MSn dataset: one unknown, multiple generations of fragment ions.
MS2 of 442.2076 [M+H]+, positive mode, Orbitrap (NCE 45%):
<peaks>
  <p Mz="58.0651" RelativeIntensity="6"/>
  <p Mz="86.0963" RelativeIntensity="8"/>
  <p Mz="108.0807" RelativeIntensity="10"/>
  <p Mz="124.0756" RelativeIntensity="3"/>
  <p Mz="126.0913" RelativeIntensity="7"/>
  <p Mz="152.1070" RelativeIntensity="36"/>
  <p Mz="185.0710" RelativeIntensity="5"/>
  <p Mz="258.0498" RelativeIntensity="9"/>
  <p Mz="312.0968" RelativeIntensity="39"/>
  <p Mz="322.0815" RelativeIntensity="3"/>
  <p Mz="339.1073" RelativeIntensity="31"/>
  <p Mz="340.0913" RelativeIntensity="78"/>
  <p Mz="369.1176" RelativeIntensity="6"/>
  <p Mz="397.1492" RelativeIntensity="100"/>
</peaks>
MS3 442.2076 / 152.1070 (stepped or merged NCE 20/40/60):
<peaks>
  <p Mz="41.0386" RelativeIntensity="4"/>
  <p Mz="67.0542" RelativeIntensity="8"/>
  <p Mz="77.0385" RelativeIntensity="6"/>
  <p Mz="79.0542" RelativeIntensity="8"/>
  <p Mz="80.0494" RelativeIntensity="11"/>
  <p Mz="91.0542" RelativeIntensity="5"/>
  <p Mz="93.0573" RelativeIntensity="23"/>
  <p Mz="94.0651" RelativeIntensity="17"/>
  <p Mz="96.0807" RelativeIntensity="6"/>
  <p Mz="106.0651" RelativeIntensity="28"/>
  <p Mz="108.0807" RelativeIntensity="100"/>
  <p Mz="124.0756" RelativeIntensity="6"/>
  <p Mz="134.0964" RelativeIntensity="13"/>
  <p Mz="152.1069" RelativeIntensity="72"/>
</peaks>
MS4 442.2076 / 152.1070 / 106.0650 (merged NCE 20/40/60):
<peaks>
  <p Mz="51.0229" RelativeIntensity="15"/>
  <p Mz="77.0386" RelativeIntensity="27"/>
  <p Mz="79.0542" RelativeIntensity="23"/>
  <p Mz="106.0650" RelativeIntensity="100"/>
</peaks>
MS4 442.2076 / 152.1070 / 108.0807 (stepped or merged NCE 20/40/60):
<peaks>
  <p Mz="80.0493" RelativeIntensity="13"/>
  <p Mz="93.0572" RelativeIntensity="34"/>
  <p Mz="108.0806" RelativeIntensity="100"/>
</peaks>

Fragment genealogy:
C23H29FN5OS+, minus C14H15FN4S gives C9H14NO+, minus C2H6O gives C7H8N+
C23H29FN5OS+, minus C14H15FN4S gives C9H14NO+, minus C2H4O gives C7H10N+
Q: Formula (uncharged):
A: C23H28FN5OS
Q: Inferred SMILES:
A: CN(C)CCCNC(=O)C1CCN(c2nc3ccc(-c4ccccc4F)nc3s2)CC1
Q: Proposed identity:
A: N-[3-(DIMETHYLAMINO)PROPYL]-1-[5-(2-FLUOROPHENYL)-[1,3]THIAZOLO[5,4-B]PYRIDIN-2-YL]PIPERIDINE-4-CARBOXAMIDE
